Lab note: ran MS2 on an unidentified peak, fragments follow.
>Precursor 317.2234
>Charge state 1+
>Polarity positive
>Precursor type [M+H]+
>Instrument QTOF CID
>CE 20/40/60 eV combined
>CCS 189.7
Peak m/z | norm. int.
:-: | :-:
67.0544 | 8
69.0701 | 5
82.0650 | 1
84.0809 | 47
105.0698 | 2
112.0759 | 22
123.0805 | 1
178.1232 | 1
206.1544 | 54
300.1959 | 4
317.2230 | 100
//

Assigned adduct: [M+H]+. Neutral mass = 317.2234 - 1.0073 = 316.2161 Da.
Within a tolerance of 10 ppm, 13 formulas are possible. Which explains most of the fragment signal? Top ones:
C16H29FN2O3 -0.3 ppm, 58%
C19H28N2O2 +3.3 ppm, 100%
C14H29ClN6 +6.0 ppm, 83%
C12H25FN8O +8.2 ppm, 97%
Most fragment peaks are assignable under C19H28N2O2, so it is kept (+3.3 ppm, RDBE 7).
MS2 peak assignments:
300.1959 C19H26NO2+, loss of ammonia (H3N)
206.1544 C13H20NO+, loss of C6H9NO
112.0759 C6H10NO+, loss of C13H19NO
84.0809 C5H10N+, loss of C14H19NO2; tetrahydropyridinium (piperidine type)
69.0701 C5H9+, loss of C14H20N2O2
67.0544 C5H7+, loss of C14H22N2O2
Final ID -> Cc1ccc(OC2CCN(C(=O)C3CCC(N)C3)CC2)cc1C | C19H28N2O2
